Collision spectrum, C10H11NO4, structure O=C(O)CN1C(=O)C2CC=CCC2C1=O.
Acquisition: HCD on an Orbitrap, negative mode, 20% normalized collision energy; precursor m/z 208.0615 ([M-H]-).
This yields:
STRONG [> 30 %] | 164.071
MEDIUM [5–30 %] | 84.008	146.060	208.060
WEAK [≤ 5 %] | 41.998	150.055
